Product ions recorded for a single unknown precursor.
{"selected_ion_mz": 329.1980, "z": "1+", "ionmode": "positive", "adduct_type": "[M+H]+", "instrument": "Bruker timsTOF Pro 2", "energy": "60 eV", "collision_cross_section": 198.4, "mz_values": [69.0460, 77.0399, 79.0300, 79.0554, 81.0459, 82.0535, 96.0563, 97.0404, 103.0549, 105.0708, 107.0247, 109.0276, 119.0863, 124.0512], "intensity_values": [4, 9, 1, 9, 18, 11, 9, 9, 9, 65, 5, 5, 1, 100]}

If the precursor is [M+H]+, then M = 329.1980 - 1.0073 = 328.1907 Da.
Mass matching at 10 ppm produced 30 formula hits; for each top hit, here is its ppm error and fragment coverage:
C11H24N10S +0.3 ppm, 100%
C15H25FN4O3 -1.1 ppm, 100%
C18H24N4O2 +2.4 ppm, 100%
C13H25ClN8 +5.0 ppm, 100%
C13H22F2N8 -8.6 ppm, 100%
Explained-intensity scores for C18H24N4O2 and C11H24N10S are indistinguishable; the molecular formula is C18H24N4O2 (+2.4 ppm, RDBE 9).
Reading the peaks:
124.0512 C5H6N3O+, loss of C13H19NO
107.0247 C5H3N2O+, loss of C13H22N2O
105.0708 C8H9+, loss of C10H16N4O2
103.0549 C8H7+, loss of C10H18N4O2
96.0563 C4H6N3+, loss of C14H19NO2
82.0535 C4H6N2+, loss of C14H19N2O2
81.0459 C4H5N2+, loss of C14H20N2O2
79.0554 C6H7+, loss of C12H18N4O2
77.0399 C6H5+, loss of C12H20N4O2; phenyl
Result: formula C18H24N4O2, SMILES Cc1ccccc1C(CC(C)C)NC(=O)C(=O)Nc1cnn(C)c1
